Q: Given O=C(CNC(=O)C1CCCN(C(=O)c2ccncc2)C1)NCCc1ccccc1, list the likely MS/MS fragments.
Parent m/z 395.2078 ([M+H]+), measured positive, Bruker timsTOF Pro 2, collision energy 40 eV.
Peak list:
Ion m/z = 106.0292,217.0978,189.1028,246.1242,105.0703,78.0347,122.0971,274.1190,179.1189,94.0657
INTENSITY = 1.000,0.682,0.442,0.192,0.138,0.093,0.058,0.025,0.023,0.022
ann = C6H4NO+,C12H13N2O2+,C11H13N2O+,C13H16N3O2+,C8H9+,C5H4N+,C8H12N+,C14H16N3O3+,C10H15N2O+,C6H8N+
